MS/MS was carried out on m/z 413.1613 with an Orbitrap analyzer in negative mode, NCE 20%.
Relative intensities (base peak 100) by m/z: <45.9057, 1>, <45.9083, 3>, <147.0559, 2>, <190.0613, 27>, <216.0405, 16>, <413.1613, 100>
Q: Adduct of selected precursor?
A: [M-H]-
Q: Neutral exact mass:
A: 414.1692
Q: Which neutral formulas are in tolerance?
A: C19H23ClN8O (+0.6 ppm), C24H22N4O3 (-1.5 ppm), C16H24ClFN8O2 (-2.2 ppm), C19H30F4OS2 (+2.8 ppm), C15H30N2O9S (+3.3 ppm); 72 CHNOPSFCl formulas within 5 ppm
Q: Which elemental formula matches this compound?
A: C24H22N4O3
Q: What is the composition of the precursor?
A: C24H21N4O3-
Q: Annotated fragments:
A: 216.0405 C10H6N3O3-; 190.0613 C9H8N3O2-
Q: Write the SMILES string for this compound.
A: Cc1ccc(-c2cccc(CNC(=O)Nc3cccc(N4C(=O)CNC4=O)c3)c2)cc1
